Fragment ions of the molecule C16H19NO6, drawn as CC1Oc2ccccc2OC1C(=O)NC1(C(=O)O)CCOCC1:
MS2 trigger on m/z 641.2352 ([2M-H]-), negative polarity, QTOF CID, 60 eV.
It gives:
abundant [above 30% of base peak] at m/z 109.0307, 144.0666, 320.1131.
less abundant [5-30%] at m/z 108.0230, 175.0399, 212.0937, 276.1210.
low abundance [below 5%] at m/z 192.1004.
CCS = 238.9
